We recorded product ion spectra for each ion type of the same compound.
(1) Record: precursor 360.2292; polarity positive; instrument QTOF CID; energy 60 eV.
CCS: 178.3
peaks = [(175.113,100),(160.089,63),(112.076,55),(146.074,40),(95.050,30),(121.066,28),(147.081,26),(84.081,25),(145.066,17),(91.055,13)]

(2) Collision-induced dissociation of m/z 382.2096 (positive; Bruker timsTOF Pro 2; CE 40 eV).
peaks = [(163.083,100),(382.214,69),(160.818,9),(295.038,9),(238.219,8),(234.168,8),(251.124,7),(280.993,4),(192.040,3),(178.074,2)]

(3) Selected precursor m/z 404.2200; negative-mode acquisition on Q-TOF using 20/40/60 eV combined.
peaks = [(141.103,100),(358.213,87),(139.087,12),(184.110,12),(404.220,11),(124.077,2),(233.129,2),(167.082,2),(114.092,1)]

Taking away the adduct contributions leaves 359.2219 from 360.2292 as [M+H]+, 359.2204 from 382.2096 as [M+Na]+, 359.2218 from 404.2200 as [M+HCOO]-.
1. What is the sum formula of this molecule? C20H29N3O3
2. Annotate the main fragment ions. from the [M+Na]+ precursor, 163.083 C7H12N2NaO+
3. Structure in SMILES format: CNC(=O)C1CCCC1NC(=O)NCC1CCCc2cc(OC)ccc21
